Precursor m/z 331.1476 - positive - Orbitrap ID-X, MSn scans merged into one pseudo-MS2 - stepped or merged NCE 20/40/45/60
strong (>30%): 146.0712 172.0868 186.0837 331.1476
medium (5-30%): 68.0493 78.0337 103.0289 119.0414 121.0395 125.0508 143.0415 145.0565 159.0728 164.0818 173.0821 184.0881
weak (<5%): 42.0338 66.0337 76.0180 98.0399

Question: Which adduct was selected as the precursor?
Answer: [M+H]+
Question: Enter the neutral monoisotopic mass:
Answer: 330.1405
Question: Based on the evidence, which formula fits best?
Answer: C16H16F2N6
Question: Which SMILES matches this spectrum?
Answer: N1(c2ncccc2C#N)CCN(c2cc(C(F)F)nc(C)n2)CC1
